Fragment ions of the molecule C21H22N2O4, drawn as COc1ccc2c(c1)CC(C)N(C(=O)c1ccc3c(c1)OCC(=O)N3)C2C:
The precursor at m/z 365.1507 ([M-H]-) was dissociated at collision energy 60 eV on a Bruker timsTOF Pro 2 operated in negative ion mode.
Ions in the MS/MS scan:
strong, >30%: m/z 160.077
medium, 5-30%: m/z 189.067,144.043,119.036,174.096
weak, <5%: m/z 161.074
CCS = 279.2
